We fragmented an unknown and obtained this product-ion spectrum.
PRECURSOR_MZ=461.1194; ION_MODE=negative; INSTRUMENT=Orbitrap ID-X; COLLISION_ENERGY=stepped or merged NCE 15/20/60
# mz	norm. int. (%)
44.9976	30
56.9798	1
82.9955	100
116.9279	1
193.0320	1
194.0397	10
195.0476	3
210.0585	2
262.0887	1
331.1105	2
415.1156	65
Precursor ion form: [M+HCOO]-. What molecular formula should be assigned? C21H24N2O3S2. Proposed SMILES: C12CC(CC1NC(=O)c1cccs1)N(S(=O)(=O)c1ccc3c(c1)CCCC3)C2.
